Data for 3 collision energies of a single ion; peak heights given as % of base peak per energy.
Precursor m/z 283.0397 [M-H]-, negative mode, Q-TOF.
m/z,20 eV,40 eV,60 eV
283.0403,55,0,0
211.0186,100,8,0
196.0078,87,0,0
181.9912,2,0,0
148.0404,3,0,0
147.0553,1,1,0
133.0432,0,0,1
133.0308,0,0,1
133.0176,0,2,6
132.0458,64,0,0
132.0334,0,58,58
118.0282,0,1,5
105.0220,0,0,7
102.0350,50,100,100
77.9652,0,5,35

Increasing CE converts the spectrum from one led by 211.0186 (C8H7N2O3S-) to one led by 102.0350 (C7H4N-).
Q: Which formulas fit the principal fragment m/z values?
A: 211.0186 C8H7N2O3S-; 196.0078 C8H6NO3S-; 132.0458 C8H6NO-; 102.0350 C7H4N-; 77.9652 NO2S-
Q: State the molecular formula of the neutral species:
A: C11H12N2O5S
Q: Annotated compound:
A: (2S)-2-(4-cyano-2-methoxybenzenesulfonamido)propanoic acid
Q: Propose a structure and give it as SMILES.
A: COc1cc(C#N)ccc1S(=O)(=O)NC(C)C(=O)O
